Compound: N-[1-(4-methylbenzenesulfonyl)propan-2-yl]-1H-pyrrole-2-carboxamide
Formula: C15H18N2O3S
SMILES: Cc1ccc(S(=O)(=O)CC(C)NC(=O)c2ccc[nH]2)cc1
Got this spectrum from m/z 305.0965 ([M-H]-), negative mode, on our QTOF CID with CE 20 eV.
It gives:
# LARGE (above 30% of base peak)
109.040; 155.017
# MEDIUM (5-30%)
169.032
# SMALL (below 5%)
91.029; 135.055
CCS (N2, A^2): 170.8
